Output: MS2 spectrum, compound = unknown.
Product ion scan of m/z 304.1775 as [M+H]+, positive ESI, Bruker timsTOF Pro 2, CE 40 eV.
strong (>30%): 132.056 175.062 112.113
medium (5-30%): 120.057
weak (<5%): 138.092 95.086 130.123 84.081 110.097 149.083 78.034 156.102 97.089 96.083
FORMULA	C15H21N5O2
GROUPS	alcohol, urea, pyridine, pyrrolidine
SMILES	C1CCN(C(=O)NCc2nnc3ccccn23)C1C(C)(C)O
